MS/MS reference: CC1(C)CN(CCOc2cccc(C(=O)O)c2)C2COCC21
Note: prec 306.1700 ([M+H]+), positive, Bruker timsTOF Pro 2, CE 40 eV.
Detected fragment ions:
168.139   100 C10H18NO+; 306.171   73 C17H24NO4+; 288.160   61 C17H22NO3+; 176.071   41 C10H10NO2+; 126.092   35 C7H12NO+; 138.129   28 C9H16N+; 110.097   24 C7H12N+; 124.113   22 C8H14N+; 96.082   16 C6H10N+; 95.087   16 C7H11+; 260.129   16 C15H18NO3+; 94.066   15 C6H8N+; 236.128   12 C13H18NO3+; 82.066   12 C5H8N+; 136.113   11 C9H14N+; 121.066   10 C8H9O+
Ion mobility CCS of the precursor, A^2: 173.8
